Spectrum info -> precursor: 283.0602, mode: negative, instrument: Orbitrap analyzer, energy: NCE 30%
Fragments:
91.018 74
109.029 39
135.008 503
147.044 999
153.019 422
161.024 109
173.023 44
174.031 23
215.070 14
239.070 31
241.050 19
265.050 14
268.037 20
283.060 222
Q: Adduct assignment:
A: [M-H]-
Q: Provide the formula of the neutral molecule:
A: C16H12O5
Q: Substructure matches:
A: ketone; phenol; benzene ring
Q: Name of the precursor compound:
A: Sappanone a
Q: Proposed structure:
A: O=C1C(=Cc2ccc(O)c(O)c2)COc2cc(O)ccc21
Q: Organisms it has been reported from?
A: Biancaea sappan, Biancaea decapetala
